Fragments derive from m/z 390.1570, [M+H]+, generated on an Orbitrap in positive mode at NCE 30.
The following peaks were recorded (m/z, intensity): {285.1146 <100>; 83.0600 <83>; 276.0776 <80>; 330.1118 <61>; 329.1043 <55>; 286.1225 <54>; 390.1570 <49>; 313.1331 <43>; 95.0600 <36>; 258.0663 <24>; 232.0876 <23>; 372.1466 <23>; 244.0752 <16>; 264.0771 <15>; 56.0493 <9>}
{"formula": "C18H20FN5O4", "class": "Organoheterocyclic compounds > Diazanaphthalenes > Naphthyridines", "smiles": "CON=C1CN(c2nc3c(cc2F)c(=O)c(C(=O)O)cn3C2CC2)CC1CN", "name": "Gemifloxacin"}
